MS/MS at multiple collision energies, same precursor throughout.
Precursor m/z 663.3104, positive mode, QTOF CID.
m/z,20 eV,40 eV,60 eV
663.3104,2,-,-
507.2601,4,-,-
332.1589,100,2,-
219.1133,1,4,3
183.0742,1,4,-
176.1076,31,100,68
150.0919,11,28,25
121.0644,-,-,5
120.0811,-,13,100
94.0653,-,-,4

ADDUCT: [2M+H]+
FRAGMENTS: 120.0811 C8H10N+
FORMULA: C15H20F3N3O2
SMILES: C(=O)(CC)Nc1ccc(C(C)NC(=O)NCCC(F)(F)F)cc1
